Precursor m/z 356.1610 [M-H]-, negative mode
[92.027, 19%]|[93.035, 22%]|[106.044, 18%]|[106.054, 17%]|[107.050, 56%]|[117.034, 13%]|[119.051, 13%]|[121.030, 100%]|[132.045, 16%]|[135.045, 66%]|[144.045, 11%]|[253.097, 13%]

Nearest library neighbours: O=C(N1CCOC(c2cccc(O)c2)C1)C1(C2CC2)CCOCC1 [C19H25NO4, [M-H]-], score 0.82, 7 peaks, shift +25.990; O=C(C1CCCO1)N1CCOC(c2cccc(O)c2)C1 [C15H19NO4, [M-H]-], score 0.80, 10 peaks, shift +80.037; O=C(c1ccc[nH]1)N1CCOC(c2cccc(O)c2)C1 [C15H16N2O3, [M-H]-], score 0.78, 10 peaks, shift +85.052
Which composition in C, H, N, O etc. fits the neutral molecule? C19H23N3O4
Peak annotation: 135.045 C8H7O2-, 121.030 C7H5O2-, 107.050 C7H7O-
2D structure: Cn1cc(C(=O)N2CCOC(c3cccc(O)c3)C2)c(C2CCOC2)n1
Instrument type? Bruker timsTOF Pro 2
Which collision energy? 60 eV
CCS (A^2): 198.7
